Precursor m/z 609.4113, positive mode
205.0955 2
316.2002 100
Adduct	[2M+Na]+
Formula	C16H27N3O2
Rdbe	5
Smiles	C(CNC(=O)C1CCCC1)NC(=O)NC(C1CC1)C1CC1
Instrument	Bruker timsTOF Pro 2
Collision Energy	20/40/60 eV combined
Ccs	250.8
